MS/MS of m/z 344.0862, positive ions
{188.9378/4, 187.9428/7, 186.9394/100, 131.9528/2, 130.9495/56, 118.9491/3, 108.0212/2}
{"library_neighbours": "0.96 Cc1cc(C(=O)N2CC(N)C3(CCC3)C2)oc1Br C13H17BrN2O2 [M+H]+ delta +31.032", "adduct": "[M+H]+", "formula": "C15H22BrNO3", "precursor_ion": "C15H23BrNO3+", "fragments": "186.9394 C6H4BrO2+; 130.9495 C4H4Br+", "smiles": "C(COC1CCCCCC1)NC(=O)c1oc(Br)cc1C", "instrument": "Bruker timsTOF Pro 2", "collision_energy": "60 eV", "ccs": "176.8"}
